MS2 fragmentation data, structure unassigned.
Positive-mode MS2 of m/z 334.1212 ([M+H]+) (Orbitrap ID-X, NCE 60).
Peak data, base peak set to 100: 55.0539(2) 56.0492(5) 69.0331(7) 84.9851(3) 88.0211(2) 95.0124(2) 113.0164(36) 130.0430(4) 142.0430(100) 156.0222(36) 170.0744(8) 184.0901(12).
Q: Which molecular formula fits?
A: C16H19N3O3S
Q: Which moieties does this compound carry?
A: amide; benzene ring
Q: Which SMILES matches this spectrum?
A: c1(CC)nnc(NC(=O)C2(C)COC(c3ccccc3)OC2)s1
